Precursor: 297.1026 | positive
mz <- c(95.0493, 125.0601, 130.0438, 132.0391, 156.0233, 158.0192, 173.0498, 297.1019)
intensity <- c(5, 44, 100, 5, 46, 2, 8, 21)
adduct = [M+H]+
formula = C12H16N4O3S
fragments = 173.0498 C5H9N4OS+, 156.0233 C5H6N3OS+, 130.0438 C4H8N3S+, 125.0601 C7H9O2+, 95.0493 C6H7O+
smiles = CCc1nnc(NC(=O)NC(COC)c2ccco2)s1
instrument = Bruker timsTOF Pro 2
collision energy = 20 eV
ccs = 167.0
